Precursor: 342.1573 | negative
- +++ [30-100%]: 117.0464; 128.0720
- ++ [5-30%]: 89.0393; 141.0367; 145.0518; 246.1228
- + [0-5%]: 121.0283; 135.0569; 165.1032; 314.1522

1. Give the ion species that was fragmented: [M-H]-
2. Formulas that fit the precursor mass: C17H21N5O3 (+0.4 ppm), C14H30FNO3S2 (-1.6 ppm), C15H20F3N5O (+7.5 ppm), C15H28F3NS2 (+8.9 ppm); 41 CHNOPSFCl formulas within 10 ppm
3. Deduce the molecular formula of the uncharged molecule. C17H21N5O3
4. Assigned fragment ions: 145.0518 C7H5N4-, 128.0720 C6H10NO2-
5. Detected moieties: carboxylic acid, amide, benzene ring, pyrrolidine
6. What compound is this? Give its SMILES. CC1(C(=O)O)CCN(C(=O)CCCn2nnc(-c3ccccc3)n2)C1
7. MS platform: Bruker timsTOF Pro 2
8. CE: 40 eV
9. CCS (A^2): 199.2
